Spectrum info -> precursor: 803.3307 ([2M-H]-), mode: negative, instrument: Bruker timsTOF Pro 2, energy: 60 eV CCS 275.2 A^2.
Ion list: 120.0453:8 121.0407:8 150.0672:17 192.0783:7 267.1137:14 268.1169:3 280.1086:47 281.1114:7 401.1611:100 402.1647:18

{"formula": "C23H22N4O3", "smiles": "O=C(NC(CC(=O)N1CCc2nc[nH]c(=O)c2C1)c1ccccc1)c1ccccc1", "name": "N-(3-oxo-3-{4-oxo-3H,4H,5H,6H,7H,8H-pyrido[4,3-d]pyrimidin-6-yl}-1-phenylpropyl)benzamide"}
